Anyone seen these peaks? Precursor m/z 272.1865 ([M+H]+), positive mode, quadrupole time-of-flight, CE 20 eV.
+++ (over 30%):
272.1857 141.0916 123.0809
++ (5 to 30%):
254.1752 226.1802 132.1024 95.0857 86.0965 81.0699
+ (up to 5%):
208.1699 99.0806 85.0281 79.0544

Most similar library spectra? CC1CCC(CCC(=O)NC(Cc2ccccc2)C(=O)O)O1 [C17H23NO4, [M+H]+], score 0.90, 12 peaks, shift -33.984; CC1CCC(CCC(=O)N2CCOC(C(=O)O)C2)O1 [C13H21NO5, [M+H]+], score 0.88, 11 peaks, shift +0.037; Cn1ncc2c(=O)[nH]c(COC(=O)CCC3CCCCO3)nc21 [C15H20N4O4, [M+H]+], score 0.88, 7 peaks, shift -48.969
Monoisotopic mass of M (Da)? 271.1784
So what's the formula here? C14H25NO4
Which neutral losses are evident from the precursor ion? H2O (water) to 254.1752; CH2O2 (formic acid (or H2O + CO)) to 226.1802
Elucidated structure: CC1CCC(CCC(=O)NC(C(=O)O)C(C)(C)C)O1
